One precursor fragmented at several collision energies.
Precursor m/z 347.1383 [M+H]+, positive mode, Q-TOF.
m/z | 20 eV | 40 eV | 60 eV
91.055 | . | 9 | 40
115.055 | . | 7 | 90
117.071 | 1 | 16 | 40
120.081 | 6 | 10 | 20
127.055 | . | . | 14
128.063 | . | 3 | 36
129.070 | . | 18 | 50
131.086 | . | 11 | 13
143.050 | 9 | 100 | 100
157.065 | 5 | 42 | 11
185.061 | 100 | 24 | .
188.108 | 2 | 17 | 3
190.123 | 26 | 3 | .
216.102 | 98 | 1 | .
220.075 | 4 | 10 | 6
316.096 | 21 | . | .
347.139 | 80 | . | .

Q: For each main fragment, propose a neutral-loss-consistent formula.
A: 316.096 C15H14F4NO2+; 216.102 C13H14NO2+; 185.061 C12H9O2+; 120.081 C8H10N+
Q: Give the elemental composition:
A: C16H18F4N2O2
Q: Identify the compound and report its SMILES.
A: CN1C(=O)CCC(C(=O)NCC(F)(F)C(F)F)C1c1ccccc1
